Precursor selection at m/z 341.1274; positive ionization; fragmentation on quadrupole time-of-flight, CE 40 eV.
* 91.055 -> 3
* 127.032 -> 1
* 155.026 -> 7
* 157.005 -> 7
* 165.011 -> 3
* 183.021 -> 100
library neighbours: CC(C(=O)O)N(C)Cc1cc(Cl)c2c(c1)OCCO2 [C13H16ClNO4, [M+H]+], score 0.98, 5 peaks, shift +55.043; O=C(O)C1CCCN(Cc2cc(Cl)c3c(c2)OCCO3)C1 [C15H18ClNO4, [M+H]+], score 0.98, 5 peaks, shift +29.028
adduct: [M+H]+
formula: C16H21ClN2O4
precursor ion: C16H22ClN2O4+
fragments: 183.021 C9H8ClO2+; 157.005 C7H6ClO2+; 155.026 C8H8ClO+
rdbe: 7
smiles: COCC1(C(N)=O)CCCN1Cc1cc(Cl)c2c(c1)OCCO2
name: 1-[(8-chloro-2,3-dihydro-1,4-benzodioxin-6-yl)methyl]-2-(methoxymethyl)pyrrolidine-2-carboxamide
